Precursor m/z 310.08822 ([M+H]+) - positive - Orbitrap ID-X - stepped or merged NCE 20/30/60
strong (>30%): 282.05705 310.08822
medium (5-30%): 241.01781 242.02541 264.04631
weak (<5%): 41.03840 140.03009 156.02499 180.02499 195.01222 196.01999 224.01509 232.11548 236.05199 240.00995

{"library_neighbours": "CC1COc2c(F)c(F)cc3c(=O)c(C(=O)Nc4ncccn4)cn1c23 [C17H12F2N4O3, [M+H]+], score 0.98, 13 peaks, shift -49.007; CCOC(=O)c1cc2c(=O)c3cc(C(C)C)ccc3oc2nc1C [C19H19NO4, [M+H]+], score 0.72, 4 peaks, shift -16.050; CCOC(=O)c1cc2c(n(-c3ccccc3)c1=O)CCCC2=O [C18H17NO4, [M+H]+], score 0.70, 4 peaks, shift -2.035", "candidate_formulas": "C15H13F2NO4 (-1.0 ppm), C15H17Cl2N3 (+3.2 ppm), C14H11N7S (+4.1 ppm), C12H14F3NO5 (-4.7 ppm); 29 CHNOPSFCl formulas within 5 ppm", "formula": "C15H13F2NO4", "fragments": "282.05705 C13H10F2NO4+; 264.04631 C13H8F2NO3+; 241.01781 C10H5F2NO4+; 224.01509 C10H4F2NO3+; 196.01999 C9H4F2NO2+; 41.03840 C3H5+", "neutral_losses": "C2H4 (ethylene) to 282.05705; C2H6O (ethanol) to 264.04631", "smiles": "CCOC(=O)c1cn2c3c(c(F)c(F)cc3c1=O)OCC2C"}
